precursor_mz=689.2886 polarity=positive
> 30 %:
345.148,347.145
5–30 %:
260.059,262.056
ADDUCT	[2M+H]+
NEUTRAL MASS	344.1404
FORMULA	C18H21ClN4O
FRAGMENTS	345.148 C18H22ClN4O+, 260.059 C13H11ClN3O+
SMILES	c1(CNc2ncc(C(=O)N3CCCCC3)cc2Cl)ccc(C)nc1
INSTRUMENT	Bruker timsTOF Pro 2
COLLISION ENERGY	stepped 20/40/60 eV
CCS	254.4
